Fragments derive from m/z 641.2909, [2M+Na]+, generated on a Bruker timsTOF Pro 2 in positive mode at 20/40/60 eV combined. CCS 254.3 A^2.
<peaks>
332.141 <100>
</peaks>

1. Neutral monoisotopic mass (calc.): 309.1511
2. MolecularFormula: C15H23N3O2S
